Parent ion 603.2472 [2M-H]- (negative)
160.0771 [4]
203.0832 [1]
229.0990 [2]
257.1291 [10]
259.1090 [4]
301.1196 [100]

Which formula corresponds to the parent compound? C16H18N2O4. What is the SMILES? CC(=O)N1CCc2cc(C(=O)NC3CC(C(=O)O)C3)ccc21. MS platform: Bruker timsTOF Pro 2. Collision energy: stepped 20/40/60 eV. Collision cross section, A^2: 235.6.
